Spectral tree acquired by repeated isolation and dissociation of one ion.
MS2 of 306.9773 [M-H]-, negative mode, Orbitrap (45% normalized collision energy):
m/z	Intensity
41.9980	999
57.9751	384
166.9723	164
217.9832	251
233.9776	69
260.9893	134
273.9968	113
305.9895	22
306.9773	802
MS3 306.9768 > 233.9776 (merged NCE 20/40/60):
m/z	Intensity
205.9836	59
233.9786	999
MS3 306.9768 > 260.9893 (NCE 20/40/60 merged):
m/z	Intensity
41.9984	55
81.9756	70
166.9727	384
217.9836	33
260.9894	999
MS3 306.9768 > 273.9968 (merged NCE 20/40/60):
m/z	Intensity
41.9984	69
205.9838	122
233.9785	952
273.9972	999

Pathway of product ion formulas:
C13H8ClN2OS2- -(CH2S)-> C12H6ClN2OS-
C13H8ClN2OS2- -(HS)-> C13H7ClN2OS-
{"formula": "C13H9ClN2OS2", "smiles": "CSc1nc2scc(-c3ccc(Cl)cc3)c2c(=O)[nH]1", "name": "5-(4-chlorophenyl)-2-(methylsulfanyl)thieno[2,3-d]pyrimidin-4(3H)-one"}
